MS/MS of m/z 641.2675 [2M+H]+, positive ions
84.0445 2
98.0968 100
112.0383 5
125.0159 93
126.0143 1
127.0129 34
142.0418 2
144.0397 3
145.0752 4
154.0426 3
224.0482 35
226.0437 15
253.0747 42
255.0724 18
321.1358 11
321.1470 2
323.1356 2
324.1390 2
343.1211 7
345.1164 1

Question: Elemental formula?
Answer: C17H21ClN2O2
Question: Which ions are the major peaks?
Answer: 253.0747 C12H14ClN2O2+, 125.0159 C7H6Cl+, 98.0968 C6H12N+
Question: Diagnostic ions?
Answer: 125.0159 = chlorobenzyl
Question: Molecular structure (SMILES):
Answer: O=C(NCc1ccccc1Cl)C1CC(=O)N(C2CCCC2)C1
Question: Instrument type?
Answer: Bruker timsTOF Pro 2
Question: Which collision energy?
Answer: 60 eV
Question: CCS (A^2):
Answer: 251.5
